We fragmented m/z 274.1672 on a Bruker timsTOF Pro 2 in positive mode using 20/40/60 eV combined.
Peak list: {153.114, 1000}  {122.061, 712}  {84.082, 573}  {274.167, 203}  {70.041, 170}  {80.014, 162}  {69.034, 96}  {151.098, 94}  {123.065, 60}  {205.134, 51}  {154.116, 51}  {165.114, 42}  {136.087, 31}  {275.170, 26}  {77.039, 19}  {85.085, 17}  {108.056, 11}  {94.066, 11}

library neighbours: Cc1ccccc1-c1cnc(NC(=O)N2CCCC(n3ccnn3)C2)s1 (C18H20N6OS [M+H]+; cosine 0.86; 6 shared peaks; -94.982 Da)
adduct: [M+H]+
formula: C14H19N5O
fragments: 153.114 C7H13N4+, 122.061 C7H8NO+, 84.082 C5H10N+
diagnostic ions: 84.082 = tetrahydropyridinium (piperidine type)
smiles: c1nc(C2CCCCN2Cc2cnoc2C2CC2)n[nH]1
